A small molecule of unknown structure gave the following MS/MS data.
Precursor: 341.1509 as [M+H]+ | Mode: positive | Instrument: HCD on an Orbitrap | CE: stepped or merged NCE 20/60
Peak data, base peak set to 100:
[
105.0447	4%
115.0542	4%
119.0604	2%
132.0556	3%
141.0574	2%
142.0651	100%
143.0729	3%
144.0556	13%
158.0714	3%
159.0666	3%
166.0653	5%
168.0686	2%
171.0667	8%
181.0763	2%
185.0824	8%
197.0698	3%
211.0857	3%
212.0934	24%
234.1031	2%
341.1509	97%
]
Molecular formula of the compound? C20H16N6
What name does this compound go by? NVP-BVU972
Proposed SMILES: Cn1cc(-c2ccc3ncc(Cc4ccc5ncccc5c4)n3n2)cn1
